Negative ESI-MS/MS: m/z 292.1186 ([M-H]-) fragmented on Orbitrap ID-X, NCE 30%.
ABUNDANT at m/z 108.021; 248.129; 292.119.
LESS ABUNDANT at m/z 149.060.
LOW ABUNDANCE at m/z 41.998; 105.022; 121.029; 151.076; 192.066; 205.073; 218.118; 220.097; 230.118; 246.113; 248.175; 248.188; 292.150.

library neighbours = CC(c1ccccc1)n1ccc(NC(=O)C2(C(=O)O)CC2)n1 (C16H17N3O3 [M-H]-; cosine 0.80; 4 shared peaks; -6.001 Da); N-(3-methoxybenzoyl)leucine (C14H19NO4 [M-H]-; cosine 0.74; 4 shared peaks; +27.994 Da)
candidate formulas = C13H21F2NO2S (-0.8 ppm), C10H20ClN5O3 (+1.4 ppm), C15H19NO5 (-1.5 ppm), C11H15F4N5 (-1.6 ppm); 11 CHNOPSFCl formulas within 5 ppm
formula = C15H19NO5
precursor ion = C15H18NO5-
neutral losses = CO2 (carbon dioxide) to 248.129
smiles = C1COc2ccc(C(=O)NC(C(=O)O)C(C)C)cc2OC1
